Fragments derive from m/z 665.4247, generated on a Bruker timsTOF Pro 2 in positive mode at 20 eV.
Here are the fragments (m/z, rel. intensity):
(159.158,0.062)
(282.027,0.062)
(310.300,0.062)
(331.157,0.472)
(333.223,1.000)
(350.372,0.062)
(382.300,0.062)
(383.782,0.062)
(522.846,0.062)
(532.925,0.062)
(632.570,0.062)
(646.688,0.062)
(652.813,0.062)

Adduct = [2M+H]+
Formula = C19H28N2O3
